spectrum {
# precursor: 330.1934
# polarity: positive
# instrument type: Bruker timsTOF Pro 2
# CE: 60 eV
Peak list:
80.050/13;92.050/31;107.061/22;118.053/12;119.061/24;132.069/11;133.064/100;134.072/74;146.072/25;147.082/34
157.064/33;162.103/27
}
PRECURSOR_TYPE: [M+H]+. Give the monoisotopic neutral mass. 329.1852. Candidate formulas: C17H23N5O2 (+2.9 ppm), C14H27N5O2S (-7.4 ppm), C10H28FN7S2 (+9.0 ppm); 25 CHNOPSFCl formulas within 10 ppm. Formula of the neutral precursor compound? C17H23N5O2. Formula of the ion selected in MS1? C17H24N5O2+. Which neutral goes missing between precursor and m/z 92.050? C11H18N4O2. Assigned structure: CCc1nnnn1-c1ccccc1NC(=O)COC1CCCCC1.
